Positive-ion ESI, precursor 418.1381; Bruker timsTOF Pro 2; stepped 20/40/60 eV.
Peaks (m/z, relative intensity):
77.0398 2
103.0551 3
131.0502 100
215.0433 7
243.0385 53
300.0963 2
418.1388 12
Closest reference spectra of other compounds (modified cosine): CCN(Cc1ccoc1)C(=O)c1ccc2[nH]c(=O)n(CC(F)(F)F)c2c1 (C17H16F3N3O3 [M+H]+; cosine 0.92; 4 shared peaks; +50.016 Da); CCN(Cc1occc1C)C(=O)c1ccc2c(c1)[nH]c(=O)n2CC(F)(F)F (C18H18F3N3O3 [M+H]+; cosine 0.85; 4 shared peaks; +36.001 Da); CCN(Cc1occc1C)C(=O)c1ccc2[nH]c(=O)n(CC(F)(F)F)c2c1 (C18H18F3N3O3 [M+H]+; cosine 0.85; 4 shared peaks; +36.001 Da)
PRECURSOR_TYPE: [M+H]+
Determine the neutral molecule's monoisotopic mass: 417.1300
What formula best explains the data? C21H18F3N3O3
2D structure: CCN(Cc1cc2ccccc2o1)C(=O)c1ccc2[nH]c(=O)n(CC(F)(F)F)c2c1
